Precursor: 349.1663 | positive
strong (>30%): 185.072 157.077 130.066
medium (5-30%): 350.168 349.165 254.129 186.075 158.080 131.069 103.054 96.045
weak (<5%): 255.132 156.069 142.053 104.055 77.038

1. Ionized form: [M+H]+
2. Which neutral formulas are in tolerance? C20H20N4O2 (+1.1 ppm), C14H27F3O4S (+2.3 ppm), C12H24N6O4S (+3.0 ppm), C15H26FN2O4P (-6.9 ppm), C18H30Cl2O2 (-9.4 ppm); 62 CHNOPSFCl formulas within 10 ppm
3. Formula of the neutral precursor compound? C20H20N4O2
4. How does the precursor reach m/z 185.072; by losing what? C9H12N2O
5. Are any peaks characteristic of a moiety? 77.038 = phenyl
6. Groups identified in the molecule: tertiary amine; benzene ring; pyridine; pyrrolidine
7. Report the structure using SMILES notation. c1cncc(OC2CCN(Cc3ccc(Oc4cnccn4)cc3)C2)c1
8. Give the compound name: 2-(4-{[3-(pyridin-3-yloxy)pyrrolidin-1-yl]methyl}phenoxy)pyrazine
9. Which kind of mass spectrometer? Bruker timsTOF Pro 2
10. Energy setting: 20/40/60 eV combined
11. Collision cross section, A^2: 191.1
